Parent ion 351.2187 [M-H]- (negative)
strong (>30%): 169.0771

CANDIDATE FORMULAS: C21H28N4O (-1.0 ppm), C14H25FN10 (+3.4 ppm), C16H34FN2O3P (-8.9 ppm); 25 CHNOPSFCl formulas within 10 ppm
FORMULA: C21H28N4O
SMILES: Cc1nc(-c2ccccc2)ncc1C(=O)NCC(C)N1CCC(C)CC1
INSTRUMENT: Bruker timsTOF Pro 2
COLLISION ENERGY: 40 eV
CCS: 198.7
